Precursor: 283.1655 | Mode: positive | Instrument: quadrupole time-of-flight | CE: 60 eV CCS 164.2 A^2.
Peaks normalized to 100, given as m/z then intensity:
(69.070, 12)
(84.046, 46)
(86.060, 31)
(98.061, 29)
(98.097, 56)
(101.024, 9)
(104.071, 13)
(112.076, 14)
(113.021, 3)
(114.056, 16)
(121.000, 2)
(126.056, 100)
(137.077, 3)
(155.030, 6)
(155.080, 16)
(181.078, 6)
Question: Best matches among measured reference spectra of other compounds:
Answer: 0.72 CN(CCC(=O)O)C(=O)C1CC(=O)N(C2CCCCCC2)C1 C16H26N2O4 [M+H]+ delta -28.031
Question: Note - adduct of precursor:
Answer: [M+H]+
Question: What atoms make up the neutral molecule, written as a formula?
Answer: C14H22N2O4
Question: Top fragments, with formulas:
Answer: 155.080 C7H11N2O2+, 126.056 C6H8NO2+, 114.056 C5H8NO2+, 112.076 C6H10NO+, 98.097 C6H12N+, 98.061 C5H8NO+, 86.060 C4H8NO+, 84.046 C4H6NO+
Question: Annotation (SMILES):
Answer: CN(CCC(=O)O)C(=O)C1CC(=O)N(C2CCCC2)C1
